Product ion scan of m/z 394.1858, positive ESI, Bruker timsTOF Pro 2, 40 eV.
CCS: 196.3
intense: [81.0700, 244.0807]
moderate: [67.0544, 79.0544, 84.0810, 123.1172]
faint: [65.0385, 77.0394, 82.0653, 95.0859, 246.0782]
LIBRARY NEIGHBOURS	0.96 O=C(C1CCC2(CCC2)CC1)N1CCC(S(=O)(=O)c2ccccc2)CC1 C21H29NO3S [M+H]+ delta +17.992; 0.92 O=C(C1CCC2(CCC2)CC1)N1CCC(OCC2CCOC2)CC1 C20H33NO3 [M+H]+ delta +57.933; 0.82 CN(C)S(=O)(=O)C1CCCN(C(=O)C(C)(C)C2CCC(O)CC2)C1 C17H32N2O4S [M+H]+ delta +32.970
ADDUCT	[M+H]+
CANDIDATE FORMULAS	C15H27F4NO6 (+2.7 ppm), C21H28FNO3S (+2.9 ppm), C12H25FN9O3P (-4.3 ppm), C14H31ClF2N3O3P (+6.5 ppm); 83 CHNOPSFCl formulas within 10 ppm
FORMULA	C21H28FNO3S
FRAGMENTS	244.0807 C11H15FNO2S+; 84.0810 C5H10N+; 81.0700 C6H9+
SMILES	O=C(C1CCC2(CCC2)CC1)N1CCC(S(=O)(=O)c2ccc(F)cc2)CC1
NAME	4-(4-fluorobenzenesulfonyl)-1-{spiro[3.5]nonane-7-carbonyl}piperidine
